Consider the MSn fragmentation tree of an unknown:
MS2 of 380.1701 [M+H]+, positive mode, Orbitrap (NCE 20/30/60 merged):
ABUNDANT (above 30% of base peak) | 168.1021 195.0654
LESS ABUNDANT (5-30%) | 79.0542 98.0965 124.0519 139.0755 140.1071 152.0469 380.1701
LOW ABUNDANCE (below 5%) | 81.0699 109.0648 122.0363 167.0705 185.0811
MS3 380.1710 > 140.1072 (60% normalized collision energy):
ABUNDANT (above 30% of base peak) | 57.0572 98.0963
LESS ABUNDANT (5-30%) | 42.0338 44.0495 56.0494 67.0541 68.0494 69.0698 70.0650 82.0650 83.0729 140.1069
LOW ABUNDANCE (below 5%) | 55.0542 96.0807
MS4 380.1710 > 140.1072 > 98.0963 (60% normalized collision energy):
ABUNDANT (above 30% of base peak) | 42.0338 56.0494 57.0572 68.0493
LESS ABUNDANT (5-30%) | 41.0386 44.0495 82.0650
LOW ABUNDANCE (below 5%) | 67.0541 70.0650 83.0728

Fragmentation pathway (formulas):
C19H26NO7+ -(C11H12O6)-> C8H14NO+ -(C2H2O)-> C6H12N+
Question: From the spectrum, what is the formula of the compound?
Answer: C19H25NO7
Question: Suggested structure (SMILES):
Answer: COc1cc(C(=O)OC2(C(=O)O)CC3CCC(C2)N3C)cc(OC)c1OC
